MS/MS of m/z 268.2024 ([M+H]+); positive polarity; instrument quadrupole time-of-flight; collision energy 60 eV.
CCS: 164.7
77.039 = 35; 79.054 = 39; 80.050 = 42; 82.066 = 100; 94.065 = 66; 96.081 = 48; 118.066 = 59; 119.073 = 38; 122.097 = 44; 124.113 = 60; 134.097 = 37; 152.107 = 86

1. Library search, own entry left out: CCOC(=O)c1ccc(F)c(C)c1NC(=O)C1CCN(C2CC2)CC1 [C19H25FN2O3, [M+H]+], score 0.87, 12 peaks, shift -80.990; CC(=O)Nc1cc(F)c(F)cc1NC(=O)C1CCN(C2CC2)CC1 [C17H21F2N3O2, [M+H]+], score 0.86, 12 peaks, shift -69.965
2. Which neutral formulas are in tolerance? C14H25N3O2 (+1.7 ppm), C11H26FN3O3 (-2.6 ppm), C9H26ClN7 (+4.9 ppm), C7H22FN9O (+7.4 ppm); 5 CHNOPSFCl formulas within 10 ppm
3. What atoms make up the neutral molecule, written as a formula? C14H25N3O2
4. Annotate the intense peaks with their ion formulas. 152.107 C9H14NO+; 94.065 C6H8N+; 82.066 C5H8N+
5. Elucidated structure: CC(C)C(NC(=O)C1CCN(C2CC2)CC1)C(N)=O
